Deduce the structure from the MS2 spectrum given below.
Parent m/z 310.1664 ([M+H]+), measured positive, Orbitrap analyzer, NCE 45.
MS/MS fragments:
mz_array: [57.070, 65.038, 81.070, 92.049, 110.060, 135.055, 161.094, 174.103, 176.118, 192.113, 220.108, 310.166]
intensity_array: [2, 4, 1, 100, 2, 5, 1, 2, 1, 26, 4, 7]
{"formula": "C17H19N5O", "smiles": "c1(C(=O)NCc2cccnc2)cc(C(C)(C)C)n2nccc2n1", "name": "7-TERT-BUTYL-N-[(PYRIDIN-3-YL)METHYL]PYRAZOLO[1,5-A]PYRIMIDINE-5-CARBOXAMIDE"}
